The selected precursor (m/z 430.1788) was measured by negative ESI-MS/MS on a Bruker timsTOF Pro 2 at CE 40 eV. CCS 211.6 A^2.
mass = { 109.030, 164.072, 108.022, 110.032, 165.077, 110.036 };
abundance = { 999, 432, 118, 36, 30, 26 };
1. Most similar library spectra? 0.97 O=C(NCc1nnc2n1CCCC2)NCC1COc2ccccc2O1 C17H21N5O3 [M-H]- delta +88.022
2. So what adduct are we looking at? [M+HCOO]-
3. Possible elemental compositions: C21H24FN3O3 (+1.1 ppm), C13H25F6N3O3 (+1.5 ppm), C18H28ClF4NO (+2.7 ppm), C19H21F2N7 (-5.3 ppm), C11H28ClN9O2S (+8.0 ppm); 75 CHNOPSFCl formulas within 10 ppm
4. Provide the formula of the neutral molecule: C21H24FN3O3
5. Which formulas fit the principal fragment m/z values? 164.072 C9H10NO2-; 109.030 C6H5O2-
6. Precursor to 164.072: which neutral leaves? C13H15FN2O3
7. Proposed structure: O=C(NCC1COc2ccccc2O1)NC1CCN(c2ccc(F)cc2)CC1
